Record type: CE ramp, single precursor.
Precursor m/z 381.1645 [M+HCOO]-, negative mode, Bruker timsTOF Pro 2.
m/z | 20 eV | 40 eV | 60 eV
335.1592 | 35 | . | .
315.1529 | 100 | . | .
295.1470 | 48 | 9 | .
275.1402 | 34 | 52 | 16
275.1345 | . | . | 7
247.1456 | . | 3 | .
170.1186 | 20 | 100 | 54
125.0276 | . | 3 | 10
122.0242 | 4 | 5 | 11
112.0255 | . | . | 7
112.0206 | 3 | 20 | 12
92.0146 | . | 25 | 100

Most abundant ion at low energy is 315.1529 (C15H21F2N2O3-); at high energy it is 92.0146 (C5H2NO-).
Product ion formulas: 335.1592 C15H22F3N2O3-; 315.1529 C15H21F2N2O3-; 275.1402 C15H19N2O3-; 170.1186 C9H16NO2-; 122.0242 C6H4NO2-; 112.0206 C5H3FNO-; 92.0146 C5H2NO-. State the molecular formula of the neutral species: C15H23F3N2O3. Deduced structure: CC(C)(C(=O)N1CC(C(N)=O)C(C(F)(F)F)C1)C1CCOCC1.
